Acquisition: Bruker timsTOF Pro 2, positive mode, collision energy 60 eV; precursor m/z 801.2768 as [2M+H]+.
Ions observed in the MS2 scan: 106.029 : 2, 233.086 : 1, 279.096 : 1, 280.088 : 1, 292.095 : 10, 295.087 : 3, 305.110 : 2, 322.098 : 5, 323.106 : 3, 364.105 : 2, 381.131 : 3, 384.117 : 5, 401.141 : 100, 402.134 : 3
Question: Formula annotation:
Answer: C23H17FN4O2
Question: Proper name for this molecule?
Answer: 4-(2-fluorophenyl)-3-(2-hydroxyphenyl)-5-[(pyridin-4-yl)methyl]-1H,4H,5H,6H-pyrrolo[3,4-c]pyrazol-6-one
Question: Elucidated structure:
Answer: O=C1c2[nH]nc(-c3ccccc3O)c2C(c2ccccc2F)N1Cc1ccncc1
